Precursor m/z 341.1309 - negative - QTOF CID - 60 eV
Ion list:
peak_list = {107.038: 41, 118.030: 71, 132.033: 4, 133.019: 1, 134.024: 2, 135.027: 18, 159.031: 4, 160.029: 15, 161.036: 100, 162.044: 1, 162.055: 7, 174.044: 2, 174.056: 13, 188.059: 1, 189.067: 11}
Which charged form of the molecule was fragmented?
[M-H]-
What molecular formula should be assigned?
C19H19FN2O3
Write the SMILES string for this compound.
C(C(=O)Nc1ccc(OC)cc1C(=O)NC1CC1)c1ccc(F)cc1
